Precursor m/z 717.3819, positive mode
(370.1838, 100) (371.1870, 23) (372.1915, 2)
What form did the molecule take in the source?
[2M+Na]+
Neutral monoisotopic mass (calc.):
347.1957
Formula:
C17H25N5O3
Instrument:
Bruker timsTOF Pro 2
Which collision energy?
stepped 20/40/60 eV
CCS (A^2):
265.2
